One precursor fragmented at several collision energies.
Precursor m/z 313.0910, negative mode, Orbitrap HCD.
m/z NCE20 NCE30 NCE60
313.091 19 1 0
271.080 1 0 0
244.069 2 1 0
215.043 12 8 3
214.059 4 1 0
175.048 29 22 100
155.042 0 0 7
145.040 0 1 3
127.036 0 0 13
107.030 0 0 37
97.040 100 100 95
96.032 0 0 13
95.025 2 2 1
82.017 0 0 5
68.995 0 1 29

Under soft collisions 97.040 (C4H5N2O-) leads; under hard collisions 175.048 (C7H6F3N2-) leads.
Which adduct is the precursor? [M-H]-. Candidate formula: C13H13F3N4O2. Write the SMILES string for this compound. Cc1cc(NC(=O)Cn2nc(C(F)(F)F)cc2C2CC2)no1. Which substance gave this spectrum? 2-[5-cyclopropyl-3-(trifluoromethyl)-1H-pyrazol-1-yl]-N-(5-methyl-3-isoxazolyl)acetamide.
